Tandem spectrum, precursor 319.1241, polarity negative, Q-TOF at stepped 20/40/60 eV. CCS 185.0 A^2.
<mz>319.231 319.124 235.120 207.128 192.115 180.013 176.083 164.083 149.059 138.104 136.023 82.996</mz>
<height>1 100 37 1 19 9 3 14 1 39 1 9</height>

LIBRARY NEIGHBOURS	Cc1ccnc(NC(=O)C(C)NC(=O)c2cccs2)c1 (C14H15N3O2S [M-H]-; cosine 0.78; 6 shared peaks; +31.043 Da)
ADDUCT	[M-H]-
FORMULA	C15H20N4O2S
GROUPS	amide; thiophene; pyrazole
SMILES	CC(NC(=O)c1cccs1)C(=O)Nc1cc(C(C)(C)C)n[nH]1
